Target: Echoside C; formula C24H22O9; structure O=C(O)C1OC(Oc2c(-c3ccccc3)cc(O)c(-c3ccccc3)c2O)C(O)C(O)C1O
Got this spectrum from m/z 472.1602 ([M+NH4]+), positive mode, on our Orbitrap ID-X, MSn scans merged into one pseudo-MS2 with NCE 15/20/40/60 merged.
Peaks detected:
# over 30%
215.0859 [C17H11+]	243.0808 [C18H11O+]	261.0911 [C18H13O2+]	279.1018 [C18H15O3+]
# 5 to 30%
155.0492 [C11H7O+]	183.0444 [C12H7O2+]	189.0701	190.0780	205.1015	213.0702 [C17H9+]	214.0781 [C17H10+]	233.0965 [C17H13O+]	242.0730 [C18H10O+]
# up to 5%
85.0284 [C4H5O2+]	203.0859	455.1336 [C24H23O9+]
